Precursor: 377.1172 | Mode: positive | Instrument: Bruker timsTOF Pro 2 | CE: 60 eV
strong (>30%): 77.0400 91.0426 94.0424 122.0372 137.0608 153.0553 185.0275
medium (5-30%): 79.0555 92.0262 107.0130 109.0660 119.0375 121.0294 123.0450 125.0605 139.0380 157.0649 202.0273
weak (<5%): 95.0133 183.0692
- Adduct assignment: [M+H]+
- So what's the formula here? C18H20N2O5S
- Annotation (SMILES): COc1ccc(S(=O)(=O)Nc2cccc(C(=O)NC3CC3)c2)cc1OC
